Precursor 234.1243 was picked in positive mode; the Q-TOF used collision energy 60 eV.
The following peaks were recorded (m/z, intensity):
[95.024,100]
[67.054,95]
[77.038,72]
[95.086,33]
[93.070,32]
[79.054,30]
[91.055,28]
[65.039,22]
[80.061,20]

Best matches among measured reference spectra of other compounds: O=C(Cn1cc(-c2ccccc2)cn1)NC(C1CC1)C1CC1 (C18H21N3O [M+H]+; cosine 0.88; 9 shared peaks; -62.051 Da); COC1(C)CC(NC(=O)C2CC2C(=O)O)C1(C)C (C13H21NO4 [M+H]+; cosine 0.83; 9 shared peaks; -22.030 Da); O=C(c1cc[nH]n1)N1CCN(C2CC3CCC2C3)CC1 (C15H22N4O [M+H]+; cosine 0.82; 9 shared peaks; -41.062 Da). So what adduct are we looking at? [M+H-CH3OH]+. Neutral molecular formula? C13H19N3O3. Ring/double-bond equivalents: 6. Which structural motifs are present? ester, amide, methoxy, pyrazole. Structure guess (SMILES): COC(=O)C1CCCCCC1NC(=O)c1cc[nH]n1.
